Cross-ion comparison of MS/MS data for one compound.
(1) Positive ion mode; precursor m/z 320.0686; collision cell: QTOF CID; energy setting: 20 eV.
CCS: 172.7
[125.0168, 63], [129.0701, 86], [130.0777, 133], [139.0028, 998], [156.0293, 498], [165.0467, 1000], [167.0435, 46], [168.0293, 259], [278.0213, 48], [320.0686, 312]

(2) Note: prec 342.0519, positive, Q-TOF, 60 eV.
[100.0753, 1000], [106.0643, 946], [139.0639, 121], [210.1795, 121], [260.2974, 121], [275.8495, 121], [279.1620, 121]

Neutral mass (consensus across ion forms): 319.0613 from 320.0686 as [M+H]+, 319.0627 from 342.0519 as [M+Na]+
FORMULA	C16H14ClNO4
FRAGMENTS	from the [M+H]+ precursor, 168.0293 C7H6NO4+; 165.0467 C10H10Cl+; 156.0293 C6H6NO4+; 139.0028 C6H3O4+; 130.0777 C10H10+
SMILES	O=C(O)c1coc(C(=O)NCC2(c3ccccc3Cl)CC2)c1
